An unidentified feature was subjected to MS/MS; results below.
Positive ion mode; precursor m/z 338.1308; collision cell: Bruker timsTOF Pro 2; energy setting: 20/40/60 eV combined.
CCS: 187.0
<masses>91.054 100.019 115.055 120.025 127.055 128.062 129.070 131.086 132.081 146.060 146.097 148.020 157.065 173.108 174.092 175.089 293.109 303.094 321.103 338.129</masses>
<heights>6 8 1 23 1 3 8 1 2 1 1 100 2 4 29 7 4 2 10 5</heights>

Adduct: [M+H]+
Neutral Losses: H3N (ammonia) to 321.103; CH3NO (formamide (or NH3 + CO)) to 293.109
Formula: C19H16FN3O2
Smiles: N#Cc1ccc(F)c(C(=O)NC2CCC(=O)NC2c2ccccc2)c1
